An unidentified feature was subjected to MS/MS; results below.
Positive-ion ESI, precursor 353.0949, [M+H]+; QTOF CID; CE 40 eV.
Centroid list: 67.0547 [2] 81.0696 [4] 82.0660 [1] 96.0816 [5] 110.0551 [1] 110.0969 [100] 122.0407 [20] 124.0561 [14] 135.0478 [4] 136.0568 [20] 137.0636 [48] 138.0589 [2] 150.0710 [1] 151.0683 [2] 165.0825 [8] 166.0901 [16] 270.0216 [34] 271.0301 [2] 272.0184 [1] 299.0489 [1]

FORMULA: C14H16F4N2O2S
GROUPS: sulfone, tertiary amine, aniline nitrogen, benzene ring, trifluoromethyl, aryl fluoride
SMILES: O=S(=O)(c1cc(F)ccc1NCCN1CC=CCC1)C(F)(F)F
